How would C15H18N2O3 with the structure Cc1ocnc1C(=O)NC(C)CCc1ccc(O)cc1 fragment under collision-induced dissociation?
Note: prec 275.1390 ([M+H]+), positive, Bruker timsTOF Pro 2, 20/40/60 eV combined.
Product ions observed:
mass = [77.0395, 79.0551, 107.0499, 110.0245, 127.0510, 149.0962, 275.1398]
RelativeIntensity = [114, 20, 999, 397, 181, 24, 29]
ann = ["C6H5+", "C6H7+", "C7H7O+", "C5H4NO2+", "C5H7N2O2+", "C10H13O+", "C15H19N2O3+"]
CCS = 157.8
